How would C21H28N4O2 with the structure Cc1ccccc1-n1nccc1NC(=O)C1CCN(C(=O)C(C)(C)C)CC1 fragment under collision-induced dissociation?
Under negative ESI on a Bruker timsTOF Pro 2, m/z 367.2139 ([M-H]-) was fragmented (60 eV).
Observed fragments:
**Big peaks (30-100%)** 65.0151 [C3HN2-],93.0347 [C6H5O-],100.0773 [C5H10NO-],166.1241 [C10H16NO-],172.0881 [C10H10N3-],226.0982 [C13H12N3O-],281.1408 [C16H17N4O-]
**Mid-size peaks (5-30%)** 64.0070 [C3N2-],107.0521 [C7H7O-],116.0495,131.0600,155.0594,155.0624 [C10H7N2-],168.1403 [C10H18NO-],171.0786,184.0513 [C10H6N3O-],260.1389
**Small peaks (0-5%)** 142.0660 [C10H8N-]
